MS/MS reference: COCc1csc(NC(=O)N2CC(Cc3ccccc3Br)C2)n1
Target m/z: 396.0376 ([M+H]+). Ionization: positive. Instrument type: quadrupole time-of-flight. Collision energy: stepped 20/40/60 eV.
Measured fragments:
m=90.047;h=43
m=115.055;h=21
m=129.070;h=30
m=130.078;h=75
m=138.997;h=150
m=168.965;h=1000
m=208.996;h=37
m=226.024;h=40
m=334.985;h=112
m=337.002;h=44
m=364.012;h=445
m=396.038;h=80
Collision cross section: 186.4
